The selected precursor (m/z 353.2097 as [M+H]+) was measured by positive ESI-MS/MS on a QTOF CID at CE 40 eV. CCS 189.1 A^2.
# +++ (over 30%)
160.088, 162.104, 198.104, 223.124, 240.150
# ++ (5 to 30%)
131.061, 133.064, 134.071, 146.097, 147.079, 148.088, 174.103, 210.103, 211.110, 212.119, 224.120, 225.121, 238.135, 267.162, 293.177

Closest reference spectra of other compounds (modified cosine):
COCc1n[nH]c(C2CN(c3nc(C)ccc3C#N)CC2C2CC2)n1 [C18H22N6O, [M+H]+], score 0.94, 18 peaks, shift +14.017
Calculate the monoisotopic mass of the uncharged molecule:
352.2012
Which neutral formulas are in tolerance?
C19H24N6O (+3.6 ppm), C15H30ClFN4O2 (-4.9 ppm), C17H34FO2PS (+6.6 ppm), C16H30F2N2O2S (+8.0 ppm); 36 CHNOPSFCl formulas within 10 ppm
Assigned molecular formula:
C19H24N6O
What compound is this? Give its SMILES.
COCc1n[nH]c(C2CN(c3nc(C)cc(C)c3C#N)CC2C2CC2)n1
